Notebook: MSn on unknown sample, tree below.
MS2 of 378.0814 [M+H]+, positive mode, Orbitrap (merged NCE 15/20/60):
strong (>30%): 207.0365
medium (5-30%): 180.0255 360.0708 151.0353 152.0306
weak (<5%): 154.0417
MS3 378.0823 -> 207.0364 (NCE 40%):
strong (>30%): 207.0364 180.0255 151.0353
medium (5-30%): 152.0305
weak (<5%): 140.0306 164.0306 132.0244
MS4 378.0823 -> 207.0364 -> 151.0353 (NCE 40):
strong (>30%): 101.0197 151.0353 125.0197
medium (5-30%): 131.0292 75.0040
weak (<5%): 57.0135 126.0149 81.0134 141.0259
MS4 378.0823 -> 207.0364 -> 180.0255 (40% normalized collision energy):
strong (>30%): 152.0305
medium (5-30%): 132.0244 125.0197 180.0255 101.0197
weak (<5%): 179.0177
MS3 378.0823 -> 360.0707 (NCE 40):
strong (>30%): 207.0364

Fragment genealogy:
C18H15ClF2N3O2+ -(C8H10ClNO)-> C10H5F2N2O+ -(CN2O)-> C9H5F2+
C18H15ClF2N3O2+ -(C8H10ClNO)-> C10H5F2N2O+ -(CHN)-> C9H4F2NO+
C18H15ClF2N3O2+ -(H2O)-> C18H13ClF2N3O+
formula	C18H14ClF2N3O2
smiles	O=C(NCC(O)c1cccc(Cl)c1)c1cn[nH]c1-c1c(F)cccc1F
